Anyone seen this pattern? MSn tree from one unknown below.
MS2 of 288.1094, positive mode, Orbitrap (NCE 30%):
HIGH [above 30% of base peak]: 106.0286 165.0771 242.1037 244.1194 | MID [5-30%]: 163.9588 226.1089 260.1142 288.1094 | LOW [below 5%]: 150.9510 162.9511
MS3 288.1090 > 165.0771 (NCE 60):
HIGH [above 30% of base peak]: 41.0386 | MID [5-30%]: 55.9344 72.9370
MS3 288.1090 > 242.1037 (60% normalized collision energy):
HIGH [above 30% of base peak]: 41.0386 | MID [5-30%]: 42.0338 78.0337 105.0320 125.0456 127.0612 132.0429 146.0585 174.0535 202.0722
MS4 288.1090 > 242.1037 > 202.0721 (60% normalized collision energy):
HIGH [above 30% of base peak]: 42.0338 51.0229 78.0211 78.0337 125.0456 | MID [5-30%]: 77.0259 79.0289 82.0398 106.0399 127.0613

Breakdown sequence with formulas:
C13H14N5O3+ -(C6H5NO2)-> C7H9N4O+
C13H14N5O3+ -(CH2O2)-> C12H12N5O+ -(C3H4)-> C9H8N5O+
ADDUCT: [M+H]+
FORMULA: C13H13N5O3
SMILES: OC(=O)c1ccc(C(=O)Nc2nnc(C)n2C2CC2)cn1
